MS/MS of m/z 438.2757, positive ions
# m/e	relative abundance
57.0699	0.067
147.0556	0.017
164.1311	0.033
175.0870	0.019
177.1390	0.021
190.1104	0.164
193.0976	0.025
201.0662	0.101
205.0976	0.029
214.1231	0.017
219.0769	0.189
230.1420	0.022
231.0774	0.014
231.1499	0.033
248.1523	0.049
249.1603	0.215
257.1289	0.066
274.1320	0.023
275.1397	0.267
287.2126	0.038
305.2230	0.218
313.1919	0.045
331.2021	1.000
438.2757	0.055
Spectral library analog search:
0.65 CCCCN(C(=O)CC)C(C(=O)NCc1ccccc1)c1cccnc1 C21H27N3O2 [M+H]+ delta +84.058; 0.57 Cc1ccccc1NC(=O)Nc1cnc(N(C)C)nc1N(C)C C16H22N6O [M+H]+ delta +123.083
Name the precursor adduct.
[M+H]+
What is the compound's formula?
C26H35N3O3
Fragment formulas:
331.2021 C19H27N2O3+, 305.2230 C18H29N2O2+, 275.1397 C15H19N2O3+, 249.1603 C14H21N2O2+, 219.0769 C11H11N2O3+
Loss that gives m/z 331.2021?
C7H9N
Substructure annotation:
carboxylic acid; aniline nitrogen; urea; benzene ring
Translate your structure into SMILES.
Cc1ccc(NC(=O)Nc2cc(C3CC3C(=O)O)ccc2N(CC(C)C)CC(C)C)cc1
Substance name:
IDO-IN-4
Instrument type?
Orbitrap ID-X
Energy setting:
NCE 30
